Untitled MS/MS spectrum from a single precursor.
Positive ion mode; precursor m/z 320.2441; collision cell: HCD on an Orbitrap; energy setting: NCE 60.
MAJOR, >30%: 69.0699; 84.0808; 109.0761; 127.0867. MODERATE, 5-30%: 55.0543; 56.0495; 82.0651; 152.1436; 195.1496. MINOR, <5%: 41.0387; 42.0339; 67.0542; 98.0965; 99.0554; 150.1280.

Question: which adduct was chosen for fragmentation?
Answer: [M+H]+
Question: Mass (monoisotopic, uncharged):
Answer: 319.2372
Question: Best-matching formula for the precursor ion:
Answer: C17H30N5O+
Question: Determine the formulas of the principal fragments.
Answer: 195.1496 C11H19N2O+; 152.1436 C10H18N+; 127.0867 C6H11N2O+; 109.0761 C6H9N2+; 84.0808 C5H10N+; 82.0651 C5H8N+; 69.0699 C5H9+; 56.0495 C3H6N+
Question: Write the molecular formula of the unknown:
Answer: C17H29N5O
Question: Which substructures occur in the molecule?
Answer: tertiary amine; urea; piperidine; pyrazole
Question: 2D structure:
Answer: CCc1cc(CNC(=O)NC2CCN(C3CCCC3)CC2)[nH]n1
